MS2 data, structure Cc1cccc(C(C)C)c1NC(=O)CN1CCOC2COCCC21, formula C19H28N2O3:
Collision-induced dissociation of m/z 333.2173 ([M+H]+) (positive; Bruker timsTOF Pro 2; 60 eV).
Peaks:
70.066 (5)
72.045 (3)
82.065 (7)
84.081 (4)
86.060 (11)
96.081 (10)
98.060 (9)
98.097 (4)
99.068 (7)
100.076 (17)
108.081 (4)
111.068 (8)
112.076 (36)
120.081 (3)
126.092 (100)
128.071 (24)
132.081 (3)
146.097 (3)
147.104 (7)
156.102 (26)
Ion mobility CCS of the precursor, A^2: 183.1
